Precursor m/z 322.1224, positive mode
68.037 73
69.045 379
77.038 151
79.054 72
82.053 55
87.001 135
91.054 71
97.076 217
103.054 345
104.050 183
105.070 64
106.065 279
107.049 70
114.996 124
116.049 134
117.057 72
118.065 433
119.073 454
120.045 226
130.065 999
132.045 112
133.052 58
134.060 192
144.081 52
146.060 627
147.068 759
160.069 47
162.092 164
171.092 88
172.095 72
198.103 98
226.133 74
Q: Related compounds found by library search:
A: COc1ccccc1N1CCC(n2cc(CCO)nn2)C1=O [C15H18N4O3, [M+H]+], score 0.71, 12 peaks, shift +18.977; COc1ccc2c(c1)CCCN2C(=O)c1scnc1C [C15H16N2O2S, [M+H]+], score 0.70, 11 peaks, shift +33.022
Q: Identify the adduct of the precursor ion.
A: [M+H]+
Q: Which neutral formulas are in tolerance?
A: C15H16F5NO (-0.3 ppm), C15H19N3O3S (+1.3 ppm), C10H14F3N7O2 (-3.1 ppm), C11H21ClN5O2P (+9.3 ppm); 50 CHNOPSFCl formulas within 10 ppm
Q: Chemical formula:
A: C15H19N3O3S
Q: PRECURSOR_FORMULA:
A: C15H20N3O3S+
Q: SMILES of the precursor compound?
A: CCn1cncc1S(=O)(=O)N1CCCc2cccc(OC)c21
Q: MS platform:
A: Bruker timsTOF Pro 2
Q: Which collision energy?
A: 60 eV
Q: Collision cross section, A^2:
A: 169.2
